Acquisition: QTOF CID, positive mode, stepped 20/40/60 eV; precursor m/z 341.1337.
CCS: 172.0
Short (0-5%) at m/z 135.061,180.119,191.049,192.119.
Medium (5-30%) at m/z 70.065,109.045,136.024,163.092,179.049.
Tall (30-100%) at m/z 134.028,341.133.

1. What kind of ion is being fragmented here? [M+H]+
2. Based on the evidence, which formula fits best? C16H21FN2O3S
3. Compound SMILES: c1(F)cccc(CC2CCCN2C(=O)CN2CCCS2(=O)=O)c1
